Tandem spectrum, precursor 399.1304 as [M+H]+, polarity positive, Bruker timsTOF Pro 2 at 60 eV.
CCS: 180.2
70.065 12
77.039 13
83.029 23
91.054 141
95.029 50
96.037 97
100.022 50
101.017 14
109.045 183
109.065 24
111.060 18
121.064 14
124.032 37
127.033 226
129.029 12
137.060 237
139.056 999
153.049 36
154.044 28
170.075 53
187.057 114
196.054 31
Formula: C17H20F2N4O3S
Precursor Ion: C17H21F2N4O3S+
Diagnostic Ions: 91.054 = benzyl/tropylium
Smiles: COc1ccc(CNC(=O)N2CCN(c3nccs3)CC2)c(OC(F)F)c1
